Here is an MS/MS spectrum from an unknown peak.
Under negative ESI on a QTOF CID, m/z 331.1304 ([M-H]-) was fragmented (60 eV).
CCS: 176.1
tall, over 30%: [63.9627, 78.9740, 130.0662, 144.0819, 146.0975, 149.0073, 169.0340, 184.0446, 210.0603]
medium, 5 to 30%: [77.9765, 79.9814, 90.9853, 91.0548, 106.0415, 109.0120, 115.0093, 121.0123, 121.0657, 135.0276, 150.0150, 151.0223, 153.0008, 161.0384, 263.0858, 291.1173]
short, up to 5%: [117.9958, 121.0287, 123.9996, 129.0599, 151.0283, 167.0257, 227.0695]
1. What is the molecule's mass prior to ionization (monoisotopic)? 332.1370
2. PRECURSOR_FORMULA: C15H21F2N2O2S-
3. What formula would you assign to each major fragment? 210.0603 C10H12NO2S-, 184.0446 C8H10NO2S-, 169.0340 C8H9O2S-, 151.0223 C8H7OS-, 109.0120 C6H5S-, 90.9853 C2H3O2S-, 78.9740 HNO2S-, 63.9627 O2S-
4. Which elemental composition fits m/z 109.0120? C6H5S-
5. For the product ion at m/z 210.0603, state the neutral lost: C5H9F2N
6. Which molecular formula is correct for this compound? C15H22F2N2O2S
7. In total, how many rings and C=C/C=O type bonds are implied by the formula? 5
8. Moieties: tertiary amine, sulfonamide, benzene ring, piperidine
9. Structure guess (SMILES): FC(F)CN1CCC(NS(=O)(=O)c2ccccc2CC)CC1
